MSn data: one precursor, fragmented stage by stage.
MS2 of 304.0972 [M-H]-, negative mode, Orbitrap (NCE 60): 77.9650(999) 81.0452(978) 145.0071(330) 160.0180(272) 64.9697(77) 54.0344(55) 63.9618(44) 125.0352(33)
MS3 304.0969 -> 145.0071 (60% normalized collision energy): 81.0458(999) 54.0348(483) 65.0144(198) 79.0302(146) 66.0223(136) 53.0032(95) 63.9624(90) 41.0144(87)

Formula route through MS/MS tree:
C11H18N3O5S- -(C7H13NO3)-> C4H5N2O2S-
What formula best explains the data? C11H19N3O5S
What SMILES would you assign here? CC(C)C(C)(O)CNS(=O)(=O)c1cnn(CC(=O)O)c1
